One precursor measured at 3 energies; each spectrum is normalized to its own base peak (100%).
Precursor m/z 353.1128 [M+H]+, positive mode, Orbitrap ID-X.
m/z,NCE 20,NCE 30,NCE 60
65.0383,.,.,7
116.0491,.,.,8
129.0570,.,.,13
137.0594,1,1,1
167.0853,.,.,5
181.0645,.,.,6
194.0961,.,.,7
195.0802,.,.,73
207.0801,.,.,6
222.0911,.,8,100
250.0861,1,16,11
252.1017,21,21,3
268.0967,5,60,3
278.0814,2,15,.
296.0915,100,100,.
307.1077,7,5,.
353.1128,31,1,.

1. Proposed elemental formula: C19H16N2O5
2. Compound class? Amino acids, peptides, and analogues
3. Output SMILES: Cc1nc(C(=O)NCC(=O)O)c(O)c2ccc(Oc3ccccc3)cc12
4. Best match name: Roxadustat
